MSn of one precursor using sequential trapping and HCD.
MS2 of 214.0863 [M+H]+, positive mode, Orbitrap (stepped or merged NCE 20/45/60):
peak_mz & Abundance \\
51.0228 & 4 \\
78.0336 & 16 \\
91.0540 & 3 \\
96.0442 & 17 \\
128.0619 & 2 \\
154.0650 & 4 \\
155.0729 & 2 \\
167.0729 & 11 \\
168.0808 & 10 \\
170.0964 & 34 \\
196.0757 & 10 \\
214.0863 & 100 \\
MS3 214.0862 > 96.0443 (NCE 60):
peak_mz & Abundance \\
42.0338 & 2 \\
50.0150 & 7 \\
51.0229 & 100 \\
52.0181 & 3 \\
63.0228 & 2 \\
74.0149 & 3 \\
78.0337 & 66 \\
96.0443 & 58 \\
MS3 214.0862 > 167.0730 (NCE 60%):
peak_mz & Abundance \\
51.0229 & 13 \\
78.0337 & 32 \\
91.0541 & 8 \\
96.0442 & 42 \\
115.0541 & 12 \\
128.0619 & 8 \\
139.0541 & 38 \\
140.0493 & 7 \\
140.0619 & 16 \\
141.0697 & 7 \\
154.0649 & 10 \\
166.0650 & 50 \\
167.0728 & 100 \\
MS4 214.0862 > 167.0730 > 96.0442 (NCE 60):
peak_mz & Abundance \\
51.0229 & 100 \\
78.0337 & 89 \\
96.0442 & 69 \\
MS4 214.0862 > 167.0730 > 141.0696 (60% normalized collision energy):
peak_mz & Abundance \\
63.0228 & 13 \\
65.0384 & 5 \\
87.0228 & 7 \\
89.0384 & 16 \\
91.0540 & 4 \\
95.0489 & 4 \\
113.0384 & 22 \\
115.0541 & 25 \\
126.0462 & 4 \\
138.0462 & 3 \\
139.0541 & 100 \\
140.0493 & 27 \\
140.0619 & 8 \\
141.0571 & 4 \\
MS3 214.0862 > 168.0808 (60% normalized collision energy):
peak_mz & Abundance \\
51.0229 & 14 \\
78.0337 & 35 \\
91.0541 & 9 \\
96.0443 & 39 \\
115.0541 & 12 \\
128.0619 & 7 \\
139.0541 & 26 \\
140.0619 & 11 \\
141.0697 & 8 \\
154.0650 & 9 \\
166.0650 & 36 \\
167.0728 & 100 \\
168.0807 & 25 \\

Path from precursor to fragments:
C13H12NO2+ -(CH3O2)-> C12H9N+ -(CN)-> C11H9+
C13H12NO2+ -(CH2O2)-> C12H10N+
1. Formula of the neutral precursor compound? C13H11NO2
2. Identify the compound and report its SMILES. Cc1c(C(=O)O)cccc1-c1ccccn1
